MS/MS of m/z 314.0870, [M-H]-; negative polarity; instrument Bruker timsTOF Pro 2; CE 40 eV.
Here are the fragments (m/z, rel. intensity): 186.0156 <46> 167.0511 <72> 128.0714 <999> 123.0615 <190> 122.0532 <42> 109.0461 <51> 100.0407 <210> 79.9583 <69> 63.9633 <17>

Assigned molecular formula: C14H18FNO4S. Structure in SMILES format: Cc1ccc(CS(=O)(=O)N(CC(=O)O)C2CCC2)cc1F.
